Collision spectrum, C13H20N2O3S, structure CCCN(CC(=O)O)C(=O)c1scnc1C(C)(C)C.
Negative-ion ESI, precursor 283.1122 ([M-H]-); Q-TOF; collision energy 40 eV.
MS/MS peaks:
SMALL PEAKS (0-5%): m/z 154.0696; 180.0488 [C9H10NOS-]; 182.0518 [C8H10N2OS-]
MID-SIZE PEAKS (5-30%): m/z 96.9989; 98.0190; 140.0534 [C7H10NS-]; 169.0562 [C8H11NOS-]
BIG PEAKS (30-100%): m/z 113.0436
